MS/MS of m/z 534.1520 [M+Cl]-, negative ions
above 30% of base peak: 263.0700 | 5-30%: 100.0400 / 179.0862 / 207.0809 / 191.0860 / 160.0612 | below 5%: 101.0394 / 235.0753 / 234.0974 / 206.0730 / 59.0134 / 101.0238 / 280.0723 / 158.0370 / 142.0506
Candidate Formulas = C32H31Cl2N (-1.5 ppm), C20H36ClFN3O4PS (-2.1 ppm), C26H29NO9 (-3.3 ppm), C22H34ClN5O2S2 (-3.3 ppm); 159 CHNOPSFCl formulas within 5 ppm
Formula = C26H29NO9
Diagnostic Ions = 59.0134 = acetate or sugar cross-ring ion
Rdbe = 13
Class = Carbohydrates and carbohydrate conjugates
Smiles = COCC1OC(OC2OC(=O)C(C(O)c3ccccc3)=C2c2ccccc2)C(NC(C)=O)C(O)C1O
Instrument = Orbitrap ID-X
Collision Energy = NCE 20/30/60 merged
